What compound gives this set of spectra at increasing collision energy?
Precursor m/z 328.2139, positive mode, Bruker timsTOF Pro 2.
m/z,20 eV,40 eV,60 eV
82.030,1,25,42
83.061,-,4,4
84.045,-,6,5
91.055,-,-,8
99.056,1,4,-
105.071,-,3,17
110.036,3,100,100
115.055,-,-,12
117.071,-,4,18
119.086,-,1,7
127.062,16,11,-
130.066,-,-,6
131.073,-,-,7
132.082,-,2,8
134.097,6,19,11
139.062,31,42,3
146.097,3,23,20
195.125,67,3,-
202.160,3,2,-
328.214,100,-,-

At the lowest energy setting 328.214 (C18H26N5O+) is the base peak; at the highest, 110.036 (C4H4N3O+) is.
1. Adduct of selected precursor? [M+H]+
2. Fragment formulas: 195.125 C9H15N4O+; 146.097 C10H12N+; 139.062 C5H7N4O+; 134.097 C9H12N+; 127.062 C4H7N4O+; 117.071 C9H9+; 115.055 C9H7+; 110.036 C4H4N3O+
3. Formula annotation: C18H25N5O
4. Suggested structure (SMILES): CC(C)C(CNC(=O)c1cn(C)nn1)N1CCc2ccccc2C1
